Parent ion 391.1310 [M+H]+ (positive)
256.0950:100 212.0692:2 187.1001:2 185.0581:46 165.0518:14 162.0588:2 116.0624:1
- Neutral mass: 390.1225
- Which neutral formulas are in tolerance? C17H24F2N2O2S2 (-2.6 ppm), C17H21F3N2O3S (+3.1 ppm), C15H24ClN4O4P (+3.5 ppm), C11H21ClF6N4O2 (-5.1 ppm); 151 CHNOPSFCl formulas within 10 ppm
- Formula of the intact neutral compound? C17H21F3N2O3S
- Annotated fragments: 256.0950 C13H13F3NO+; 185.0581 C10H8F3+
- Structure, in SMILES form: O=C(NCCN1CCS(=O)(=O)CC1)C1(c2ccc(C(F)(F)F)cc2)CC1
- MS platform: Bruker timsTOF Pro 2
- Energy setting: 40 eV
- CCS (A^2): 196.0
